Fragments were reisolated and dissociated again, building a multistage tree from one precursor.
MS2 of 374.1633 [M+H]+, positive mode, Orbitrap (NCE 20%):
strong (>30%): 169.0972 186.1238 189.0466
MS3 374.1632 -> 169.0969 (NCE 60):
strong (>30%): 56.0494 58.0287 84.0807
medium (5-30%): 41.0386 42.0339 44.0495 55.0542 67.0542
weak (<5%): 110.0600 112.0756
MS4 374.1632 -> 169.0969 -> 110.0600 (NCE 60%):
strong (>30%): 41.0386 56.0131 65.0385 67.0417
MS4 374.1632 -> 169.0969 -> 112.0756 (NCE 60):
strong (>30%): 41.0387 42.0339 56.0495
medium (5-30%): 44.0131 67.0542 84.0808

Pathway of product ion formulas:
C20H25ClN3O2+ -(C12H12ClN)-> C8H13N2O2+ -(C2H5NO)-> C6H8NO+
C20H25ClN3O2+ -(C12H12ClN)-> C8H13N2O2+ -(C2H3NO)-> C6H10NO+
- Formula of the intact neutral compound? C20H24ClN3O2
- Structure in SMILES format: CNC(=O)C1CCCN(C(=O)NC(C)c2ccc(Cl)c3ccccc23)C1
